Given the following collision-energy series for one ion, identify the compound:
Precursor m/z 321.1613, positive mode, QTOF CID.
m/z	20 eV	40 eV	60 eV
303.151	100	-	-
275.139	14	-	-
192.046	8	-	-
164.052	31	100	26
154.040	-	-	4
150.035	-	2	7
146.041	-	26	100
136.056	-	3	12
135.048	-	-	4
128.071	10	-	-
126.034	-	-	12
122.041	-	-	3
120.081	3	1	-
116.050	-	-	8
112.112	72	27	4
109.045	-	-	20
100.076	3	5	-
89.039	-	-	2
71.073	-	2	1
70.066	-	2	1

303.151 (C17H20FN2O2+) dominates at low energy and 146.041 (C9H5FN+) at high energy.
Precursor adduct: [M+H]+. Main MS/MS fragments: 303.151 C17H20FN2O2+, 275.139 C15H19N2O3+, 164.052 C9H7FNO+, 146.041 C9H5FN+, 136.056 C8H7FN+, 126.034 C9H4N+, 112.112 C7H14N+, 109.045 C7H6F+. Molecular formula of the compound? C17H21FN2O3. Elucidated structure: CC(C)(O)CN(C(=O)CC1C(=O)Nc2c(F)cccc21)C1CC1.
